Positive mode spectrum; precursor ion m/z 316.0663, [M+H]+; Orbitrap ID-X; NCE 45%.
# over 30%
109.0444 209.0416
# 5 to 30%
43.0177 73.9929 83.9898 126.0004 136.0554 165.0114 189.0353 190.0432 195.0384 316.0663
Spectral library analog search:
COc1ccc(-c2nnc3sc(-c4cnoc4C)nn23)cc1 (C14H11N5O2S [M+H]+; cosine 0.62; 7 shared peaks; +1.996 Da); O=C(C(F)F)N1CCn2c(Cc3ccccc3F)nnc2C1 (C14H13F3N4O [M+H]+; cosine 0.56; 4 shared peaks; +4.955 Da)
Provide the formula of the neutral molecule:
C14H10FN5OS
Report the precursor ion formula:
C14H11FN5OS+
Key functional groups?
benzene ring; aryl fluoride
Structure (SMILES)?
Cc1oncc1-c1nn2c(Cc3ccccc3F)nnc2s1
